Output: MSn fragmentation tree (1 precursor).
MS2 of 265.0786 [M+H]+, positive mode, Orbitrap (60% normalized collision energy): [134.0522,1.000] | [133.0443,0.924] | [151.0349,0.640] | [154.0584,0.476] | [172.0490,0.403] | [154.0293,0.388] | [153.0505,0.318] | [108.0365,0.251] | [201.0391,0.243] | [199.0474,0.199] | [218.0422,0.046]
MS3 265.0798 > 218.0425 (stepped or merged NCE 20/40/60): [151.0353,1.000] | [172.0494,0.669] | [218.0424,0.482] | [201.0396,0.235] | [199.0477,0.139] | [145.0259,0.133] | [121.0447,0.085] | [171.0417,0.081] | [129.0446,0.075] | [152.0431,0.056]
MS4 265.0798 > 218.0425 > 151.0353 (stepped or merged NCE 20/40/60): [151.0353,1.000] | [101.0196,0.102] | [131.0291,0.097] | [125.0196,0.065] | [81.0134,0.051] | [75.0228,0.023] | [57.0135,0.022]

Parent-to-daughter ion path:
C10H12F3N2O3+ -(CH5NO)-> C9H7F3NO2+
{"formula": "C10H11F3N2O3", "smiles": "CC(N)(c1cc([N+](=O)[O-])ccc1F)C(F)(F)CO"}
